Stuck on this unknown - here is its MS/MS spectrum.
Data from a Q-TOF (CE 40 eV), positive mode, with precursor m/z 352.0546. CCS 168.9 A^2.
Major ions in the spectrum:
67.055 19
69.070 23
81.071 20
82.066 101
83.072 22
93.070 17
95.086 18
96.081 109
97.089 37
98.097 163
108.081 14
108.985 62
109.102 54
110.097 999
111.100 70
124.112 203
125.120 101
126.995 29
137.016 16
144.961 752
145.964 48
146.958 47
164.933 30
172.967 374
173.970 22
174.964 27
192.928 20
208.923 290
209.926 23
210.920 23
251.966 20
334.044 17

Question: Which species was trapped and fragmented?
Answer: [M+H]+
Question: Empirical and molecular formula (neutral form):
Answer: C14H19Cl2NO3S
Question: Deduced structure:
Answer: c1(Cl)cccc(S(=O)(=O)N2CCC(C)CC2C(C)O)c1Cl
